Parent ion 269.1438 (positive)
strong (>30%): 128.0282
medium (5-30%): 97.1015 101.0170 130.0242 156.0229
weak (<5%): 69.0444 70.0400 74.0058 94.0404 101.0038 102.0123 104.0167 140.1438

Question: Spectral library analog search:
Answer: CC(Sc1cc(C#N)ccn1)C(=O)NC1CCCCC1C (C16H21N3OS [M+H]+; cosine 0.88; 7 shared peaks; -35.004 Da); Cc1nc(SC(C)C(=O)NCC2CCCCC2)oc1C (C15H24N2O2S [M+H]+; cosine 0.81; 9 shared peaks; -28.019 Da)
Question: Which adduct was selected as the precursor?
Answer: [M+H]+
Question: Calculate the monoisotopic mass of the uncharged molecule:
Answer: 268.1358
Question: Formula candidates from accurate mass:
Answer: C7H15F3N8 (-2.4 ppm), C12H20N4OS (+2.8 ppm), C10H25N2O2PS (-3.4 ppm), C11H25ClN2OS (-4.1 ppm), C13H21N2O2P (+9.2 ppm); 17 CHNOPSFCl formulas within 10 ppm
Question: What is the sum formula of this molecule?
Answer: C12H20N4OS
Question: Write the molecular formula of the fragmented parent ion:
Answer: C12H21N4OS+
Question: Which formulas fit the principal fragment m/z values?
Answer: 156.0229 C5H6N3OS+, 140.1438 C9H18N+, 128.0282 C4H6N3S+, 97.1015 C7H13+, 70.0400 C2H4N3+
Question: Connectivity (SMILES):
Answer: CC(Sc1nnc[nH]1)C(=O)NC1CCCCCC1
Question: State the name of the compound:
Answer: N-cycloheptyl-2-(4H-1,2,4-triazol-3-ylsulfanyl)propanamide
Question: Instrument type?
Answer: Bruker timsTOF Pro 2
Question: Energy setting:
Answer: 40 eV
Question: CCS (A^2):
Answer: 166.8
